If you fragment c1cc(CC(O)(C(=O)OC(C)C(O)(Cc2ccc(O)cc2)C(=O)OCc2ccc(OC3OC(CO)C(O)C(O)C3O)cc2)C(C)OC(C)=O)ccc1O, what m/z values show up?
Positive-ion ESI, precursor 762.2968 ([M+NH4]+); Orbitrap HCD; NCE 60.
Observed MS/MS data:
large	107.0489 [C7H7O+]
medium	95.0489 [C6H7O+]
small	145.0647 [C10H9O+], 79.0540 [C6H7+], 77.0383 [C6H5+], 163.0753 [C10H11O2+]
